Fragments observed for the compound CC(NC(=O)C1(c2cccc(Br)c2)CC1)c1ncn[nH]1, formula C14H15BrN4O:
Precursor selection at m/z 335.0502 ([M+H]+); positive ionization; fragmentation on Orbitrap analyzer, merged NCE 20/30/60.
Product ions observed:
Ion m/z	Abund
335.0507	10
222.9757	17
194.9806	10
116.0619	100
115.0541	8
96.0555	15
